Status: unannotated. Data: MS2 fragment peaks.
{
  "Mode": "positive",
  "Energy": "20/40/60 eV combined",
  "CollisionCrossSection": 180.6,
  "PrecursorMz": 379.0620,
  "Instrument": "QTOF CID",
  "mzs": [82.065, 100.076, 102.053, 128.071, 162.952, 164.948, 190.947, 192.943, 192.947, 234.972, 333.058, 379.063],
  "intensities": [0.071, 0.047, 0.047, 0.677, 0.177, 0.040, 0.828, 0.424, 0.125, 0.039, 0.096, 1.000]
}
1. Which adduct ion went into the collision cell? [M+H]+
2. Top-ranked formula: C15H17Cl2FN2O4
3. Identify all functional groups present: carboxylic acid; amide; tertiary amine; benzene ring; morpholine; aryl fluoride; aryl chloride
4. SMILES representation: CN(CC(=O)O)CC1CN(C(=O)c2cc(F)c(Cl)cc2Cl)CCO1
